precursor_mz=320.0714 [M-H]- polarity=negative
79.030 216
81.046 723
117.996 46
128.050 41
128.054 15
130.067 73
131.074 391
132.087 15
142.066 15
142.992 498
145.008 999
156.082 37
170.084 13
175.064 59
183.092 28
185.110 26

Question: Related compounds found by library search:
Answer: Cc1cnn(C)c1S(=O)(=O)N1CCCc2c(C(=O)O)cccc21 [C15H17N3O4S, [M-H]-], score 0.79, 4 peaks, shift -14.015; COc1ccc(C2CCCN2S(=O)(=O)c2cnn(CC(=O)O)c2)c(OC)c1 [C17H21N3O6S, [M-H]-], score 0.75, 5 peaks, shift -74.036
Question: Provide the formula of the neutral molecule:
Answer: C14H15N3O4S
Question: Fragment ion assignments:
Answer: 145.008 C4H5N2O2S-, 142.992 C4H3N2O2S-, 81.046 C4H5N2-
Question: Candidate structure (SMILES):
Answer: Cn1cc(S(=O)(=O)N2CCCc3c(C(=O)O)cccc32)cn1
Question: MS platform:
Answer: Bruker timsTOF Pro 2
Question: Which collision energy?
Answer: 40 eV
Question: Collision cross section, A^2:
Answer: 165.2
